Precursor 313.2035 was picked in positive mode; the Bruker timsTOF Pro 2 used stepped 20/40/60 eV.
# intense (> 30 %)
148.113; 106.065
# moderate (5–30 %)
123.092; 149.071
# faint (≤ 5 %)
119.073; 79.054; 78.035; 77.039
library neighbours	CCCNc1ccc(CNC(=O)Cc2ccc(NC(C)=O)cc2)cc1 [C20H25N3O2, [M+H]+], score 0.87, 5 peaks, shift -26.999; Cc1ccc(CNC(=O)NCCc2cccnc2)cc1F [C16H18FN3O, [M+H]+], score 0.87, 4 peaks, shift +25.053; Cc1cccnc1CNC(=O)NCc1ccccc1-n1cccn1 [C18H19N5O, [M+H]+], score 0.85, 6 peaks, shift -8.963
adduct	[M+H]+
formula	C18H24N4O
smiles	CCCNc1ccc(CNC(=O)NC(C)c2ccccn2)cc1
